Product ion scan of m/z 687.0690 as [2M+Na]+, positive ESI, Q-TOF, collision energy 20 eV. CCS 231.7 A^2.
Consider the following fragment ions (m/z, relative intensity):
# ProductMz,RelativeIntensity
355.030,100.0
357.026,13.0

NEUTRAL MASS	332.0402
FORMULA	C14H12N4O2S2
